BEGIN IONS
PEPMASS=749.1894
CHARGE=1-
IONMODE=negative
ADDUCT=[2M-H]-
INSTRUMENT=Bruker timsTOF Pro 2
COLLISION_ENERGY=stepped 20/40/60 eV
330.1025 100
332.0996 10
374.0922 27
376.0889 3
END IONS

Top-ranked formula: C18H18ClN3O4. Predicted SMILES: c1(Cl)cc(C(NC(=O)C2CCc3ncncc3C2)C(=O)O)ccc1OC.
